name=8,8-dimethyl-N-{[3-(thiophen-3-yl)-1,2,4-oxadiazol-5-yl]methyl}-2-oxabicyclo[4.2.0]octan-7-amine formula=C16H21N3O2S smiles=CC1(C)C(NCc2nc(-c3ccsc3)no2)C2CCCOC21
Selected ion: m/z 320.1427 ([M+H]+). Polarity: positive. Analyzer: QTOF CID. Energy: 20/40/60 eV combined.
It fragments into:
168.139:100[C10H18NO+] 83.049:95[C5H7O+] 124.113:27[C8H14N+] 320.143:18[C16H22N3O2S+] 139.112:14[C9H15O+] 86.097:10[C5H12N+] 93.070:9[C7H9+] 97.065:9[C6H9O+] 77.039:5[C6H5+] 95.086:4[C7H11+] 79.055:4[C6H7+] 91.055:4[C7H7+] 125.017:4[C5H5N2S+] 121.101:3[C9H13+] 98.097:3[C6H12N+] 70.065:3[C4H8N+] 108.081:2[C7H10N+]
